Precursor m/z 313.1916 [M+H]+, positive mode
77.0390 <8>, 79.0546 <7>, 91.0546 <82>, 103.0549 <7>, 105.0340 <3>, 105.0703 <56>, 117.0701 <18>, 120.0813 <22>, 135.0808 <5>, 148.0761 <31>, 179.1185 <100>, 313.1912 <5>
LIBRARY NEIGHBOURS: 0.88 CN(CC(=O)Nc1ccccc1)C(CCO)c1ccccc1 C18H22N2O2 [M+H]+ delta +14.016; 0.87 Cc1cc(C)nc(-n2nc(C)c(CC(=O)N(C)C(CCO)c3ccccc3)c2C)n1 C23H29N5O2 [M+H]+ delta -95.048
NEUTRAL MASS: 312.1838
CANDIDATE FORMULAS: C14H27F3N2S (-1.2 ppm), C19H24N2O2 (+1.7 ppm), C13H26F2N2O4 (-5.6 ppm), C11H29ClN6S (-6.3 ppm); 26 CHNOPSFCl formulas within 10 ppm
FORMULA: C19H24N2O2
FRAGMENTS: 179.1185 C10H15N2O+, 105.0703 C8H9+, 91.0546 C7H7+
SMILES: c1ccccc1C(CCO)N(C)Cc1ccc(C(=O)NC)cc1
INSTRUMENT: Bruker timsTOF Pro 2
COLLISION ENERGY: 20/40/60 eV combined
CCS: 181.2
